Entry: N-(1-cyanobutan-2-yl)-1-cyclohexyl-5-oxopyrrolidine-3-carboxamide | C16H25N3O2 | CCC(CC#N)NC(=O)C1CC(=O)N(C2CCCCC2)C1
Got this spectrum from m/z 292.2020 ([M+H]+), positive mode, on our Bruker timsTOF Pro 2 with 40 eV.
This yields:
72.0448, 11% = C3H6NO+ | 82.0653, 58% = C5H8N+ | 83.0855, 36% = C6H11+ | 84.0448, 59% = C4H6NO+ | 99.0923, 11% = C5H11N2+ | 100.0400, 100% = C4H6NO2+ | 112.0404, 23% = C5H6NO2+ | 112.1129, 44% = C7H14N+ | 140.0713, 20% = C7H10NO2+ | 163.0869, 37% = C9H11N2O+ | 181.0979, 68% = C9H13N2O2+
Collision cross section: 170.7
